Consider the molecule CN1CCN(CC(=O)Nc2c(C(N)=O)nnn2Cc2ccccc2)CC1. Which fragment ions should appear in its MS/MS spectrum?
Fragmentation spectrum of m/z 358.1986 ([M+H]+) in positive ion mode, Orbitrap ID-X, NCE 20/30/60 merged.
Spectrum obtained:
(70.0648 : 805), (91.0540 : 999), (97.0759 : 219), (98.0837 : 157), (101.1072 : 54), (111.0916 : 61), (113.1072 : 724), (141.1023 : 48), (230.0926 : 178), (313.1663 : 46), (341.1723 : 346), (358.1988 : 630)
